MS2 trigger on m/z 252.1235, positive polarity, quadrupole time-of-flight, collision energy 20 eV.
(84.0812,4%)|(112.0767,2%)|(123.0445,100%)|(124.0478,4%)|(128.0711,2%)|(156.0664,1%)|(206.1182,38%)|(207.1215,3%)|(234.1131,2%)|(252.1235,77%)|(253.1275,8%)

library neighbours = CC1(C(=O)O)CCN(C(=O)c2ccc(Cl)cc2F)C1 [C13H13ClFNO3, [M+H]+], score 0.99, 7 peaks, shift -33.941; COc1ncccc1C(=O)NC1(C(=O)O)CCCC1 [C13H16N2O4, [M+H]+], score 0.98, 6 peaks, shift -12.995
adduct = [M+H]+
neutral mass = 251.1158
candidate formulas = C13H17NO4 (+1.9 ppm), C7H18N5O3P (+6.0 ppm), C11H22FNS2 (-6.2 ppm); 9 CHNOPSFCl formulas within 10 ppm
formula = C13H17NO4
neutral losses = CH2O2 (formic acid (or H2O + CO)) to 206.1182
smiles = CCc1ccc(C(=O)N2CCC(C)(C(=O)O)C2)o1
